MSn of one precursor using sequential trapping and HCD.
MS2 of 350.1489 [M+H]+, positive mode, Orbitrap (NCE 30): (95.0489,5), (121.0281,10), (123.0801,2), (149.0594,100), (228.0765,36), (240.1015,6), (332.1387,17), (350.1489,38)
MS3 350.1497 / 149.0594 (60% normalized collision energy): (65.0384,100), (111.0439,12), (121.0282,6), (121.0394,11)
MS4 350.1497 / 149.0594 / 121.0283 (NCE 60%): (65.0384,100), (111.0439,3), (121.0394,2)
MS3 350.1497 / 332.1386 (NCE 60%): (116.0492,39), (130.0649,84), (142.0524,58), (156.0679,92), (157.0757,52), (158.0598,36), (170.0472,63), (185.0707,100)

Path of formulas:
C20H20N3O3+, minus C11H11N3O gives C9H9O2+, minus C2H4 gives C7H5O2+
C20H20N3O3+, minus H2O gives C20H18N3O2+
Formula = C20H19N3O3
Smiles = c1cc(Oc2ccc(C)nn2)ccc1NC(=O)c1ccc(OCC)cc1
